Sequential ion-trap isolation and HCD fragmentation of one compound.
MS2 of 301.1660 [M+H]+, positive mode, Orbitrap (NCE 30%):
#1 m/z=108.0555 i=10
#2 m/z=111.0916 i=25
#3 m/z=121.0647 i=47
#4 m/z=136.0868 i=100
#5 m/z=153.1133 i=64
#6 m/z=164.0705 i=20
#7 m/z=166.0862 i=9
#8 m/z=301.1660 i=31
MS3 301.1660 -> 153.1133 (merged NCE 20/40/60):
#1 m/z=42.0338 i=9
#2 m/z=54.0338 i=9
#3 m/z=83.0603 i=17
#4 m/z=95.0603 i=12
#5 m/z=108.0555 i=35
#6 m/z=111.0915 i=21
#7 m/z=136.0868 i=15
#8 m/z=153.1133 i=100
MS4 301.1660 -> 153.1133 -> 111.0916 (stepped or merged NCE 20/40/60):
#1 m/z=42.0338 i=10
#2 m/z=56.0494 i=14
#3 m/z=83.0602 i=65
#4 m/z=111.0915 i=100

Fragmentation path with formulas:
C16H21N4O2+ -(C9H8O2)-> C7H13N4+ -(CH2N2)-> C6H11N2+
1. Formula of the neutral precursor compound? C16H20N4O2
2. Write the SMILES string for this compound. CCn1ncc(C=NNC(=O)Cc2ccc(OC)cc2)c1C
